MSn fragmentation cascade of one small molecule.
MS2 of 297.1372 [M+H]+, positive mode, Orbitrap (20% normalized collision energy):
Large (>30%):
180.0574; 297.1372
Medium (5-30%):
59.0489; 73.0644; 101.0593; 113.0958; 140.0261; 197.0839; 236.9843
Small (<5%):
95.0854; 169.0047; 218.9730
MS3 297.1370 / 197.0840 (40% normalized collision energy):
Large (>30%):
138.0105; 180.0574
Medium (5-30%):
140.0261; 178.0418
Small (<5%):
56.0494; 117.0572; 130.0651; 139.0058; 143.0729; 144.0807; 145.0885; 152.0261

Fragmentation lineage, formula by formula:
C15H22ClN2O2+, minus C5H8O2 gives C10H14ClN2+
{"formula": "C15H21ClN2O2", "smiles": "COCC(C)C(=O)NC1CCN(c2ccc(Cl)cc2)C1"}
